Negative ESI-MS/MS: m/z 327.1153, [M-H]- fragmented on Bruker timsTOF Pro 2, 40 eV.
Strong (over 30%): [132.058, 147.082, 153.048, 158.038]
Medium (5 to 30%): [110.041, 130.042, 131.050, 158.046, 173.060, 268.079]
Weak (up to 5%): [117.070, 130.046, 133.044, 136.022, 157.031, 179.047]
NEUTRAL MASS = 328.1223
PRECURSOR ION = C18H16FN2O3-
FRAGMENTS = 158.038 C10H6O2-; 153.048 C7H6FN2O-; 147.082 C10H11O-; 132.058 C9H8O-; 110.041 C6H5FN-
FORMULA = C18H17FN2O3
SMILES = COc1cccc(C2CC2C(=O)Nc2ccc(F)c(C(N)=O)c2)c1
NAME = 2-fluoro-5-[2-(3-methoxyphenyl)cyclopropaneamido]benzamide
